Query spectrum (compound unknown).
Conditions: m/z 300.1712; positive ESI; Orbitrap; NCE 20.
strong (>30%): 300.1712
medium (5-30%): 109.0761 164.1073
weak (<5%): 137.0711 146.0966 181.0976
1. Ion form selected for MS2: [M+H]+
2. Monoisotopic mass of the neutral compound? 299.1634
3. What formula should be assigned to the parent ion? C17H22N3O2+
4. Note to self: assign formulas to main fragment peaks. 164.1073 C10H14NO+; 109.0761 C6H9N2+
5. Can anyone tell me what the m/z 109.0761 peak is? C6H9N2+
6. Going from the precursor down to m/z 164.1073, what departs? C7H8N2O
7. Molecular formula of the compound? C17H21N3O2
8. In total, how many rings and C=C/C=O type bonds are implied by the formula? 9
9. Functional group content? amide; benzene ring; morpholine; pyrazole
10. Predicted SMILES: Cc1n[nH]c(C)c1CC(=O)N1CCOC(c2ccccc2)C1
